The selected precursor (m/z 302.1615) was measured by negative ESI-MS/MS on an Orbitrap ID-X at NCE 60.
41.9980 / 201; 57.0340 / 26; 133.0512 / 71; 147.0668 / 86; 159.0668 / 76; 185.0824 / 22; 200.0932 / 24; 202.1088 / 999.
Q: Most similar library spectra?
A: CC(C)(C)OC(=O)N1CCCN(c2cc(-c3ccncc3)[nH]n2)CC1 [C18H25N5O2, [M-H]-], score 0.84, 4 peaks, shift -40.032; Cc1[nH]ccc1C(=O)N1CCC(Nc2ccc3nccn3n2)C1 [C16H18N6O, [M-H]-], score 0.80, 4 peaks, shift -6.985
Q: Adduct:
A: [M-H]-
Q: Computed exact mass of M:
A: 303.1695
Q: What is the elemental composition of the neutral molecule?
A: C15H21N5O2
Q: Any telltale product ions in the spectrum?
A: 41.9980 = cyanate
Q: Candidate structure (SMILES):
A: CC(C)(C)OC(=O)N1CCN(c2ncnc3cc[nH]c23)CC1
